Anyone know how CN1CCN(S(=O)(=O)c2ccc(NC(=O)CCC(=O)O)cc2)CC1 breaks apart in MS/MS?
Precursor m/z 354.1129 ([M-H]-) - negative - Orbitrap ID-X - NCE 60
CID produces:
[55.018 ... 3; 91.042 ... 25; 99.008 ... 8; 107.037 ... 100; 122.024 ... 2; 147.068 ... 8; 155.004 ... 84; 254.096 ... 7]
